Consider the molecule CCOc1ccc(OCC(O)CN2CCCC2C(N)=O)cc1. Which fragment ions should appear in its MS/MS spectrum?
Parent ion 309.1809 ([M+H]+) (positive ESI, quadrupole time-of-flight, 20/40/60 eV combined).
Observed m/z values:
Intense (>30%):
309.1815 [C16H25N2O4+] 264.1604 [C15H22NO3+]
Moderate (5-30%):
84.0811 [C5H10N+] 83.0733 [C5H9N+]
Faint (<5%):
121.0654 [C8H9O+] 82.0657 [C5H8N+]
Collision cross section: 178.4
